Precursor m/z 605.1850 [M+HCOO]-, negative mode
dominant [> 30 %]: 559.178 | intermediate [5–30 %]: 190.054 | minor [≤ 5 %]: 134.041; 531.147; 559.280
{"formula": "C30H26F2N4O5", "neutral_losses": "CH2O2 (formic acid from the adduct) to 559.178", "class": "Anilides", "smiles": "CCOc1cn(-c2ccc(F)cc2C)nc1C(=O)Nc1ccc(Oc2ccnc3cc(OC)c(OC)cc23)c(F)c1", "instrument": "Orbitrap ID-X", "collision_energy": "merged NCE 15/20/60"}
